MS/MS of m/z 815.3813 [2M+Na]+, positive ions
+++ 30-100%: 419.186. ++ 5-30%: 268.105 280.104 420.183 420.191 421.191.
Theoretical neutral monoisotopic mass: 396.1962
Write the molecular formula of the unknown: C22H25FN4O2
Product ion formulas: 419.186 C22H25FN4NaO2+; 268.105 C13H15N3NaO2+
Structural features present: amide; tertiary amine; benzene ring; pyrazole; aryl fluoride
Molecular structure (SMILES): c1ccccc1-n1c(=O)c(NC(=O)CCN(C)Cc2ccc(F)cc2)c(C)n1C
Instrument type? Bruker timsTOF Pro 2
CE: 60 eV
Collision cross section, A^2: 274.1
